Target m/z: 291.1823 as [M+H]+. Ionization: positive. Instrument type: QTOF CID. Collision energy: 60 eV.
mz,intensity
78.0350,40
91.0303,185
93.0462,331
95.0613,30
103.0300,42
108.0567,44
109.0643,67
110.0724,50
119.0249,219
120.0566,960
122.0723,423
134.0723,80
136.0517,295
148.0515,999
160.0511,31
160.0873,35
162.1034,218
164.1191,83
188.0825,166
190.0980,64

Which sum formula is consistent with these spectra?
C15H22N4O2
Structure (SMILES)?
O=C(NCC1CCCO1)Nc1cccnc1N1CCCC1
Proper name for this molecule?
3-[(oxolan-2-yl)methyl]-1-[2-(pyrrolidin-1-yl)pyridin-3-yl]urea
